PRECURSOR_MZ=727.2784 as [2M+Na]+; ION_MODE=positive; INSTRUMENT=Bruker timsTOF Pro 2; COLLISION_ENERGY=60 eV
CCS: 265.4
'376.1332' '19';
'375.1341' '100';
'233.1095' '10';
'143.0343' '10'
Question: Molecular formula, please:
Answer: C18H17FN6O
Question: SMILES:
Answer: COC1CC(c2nnc3cnccn23)N(Cc2cc(F)ccc2C#N)C1
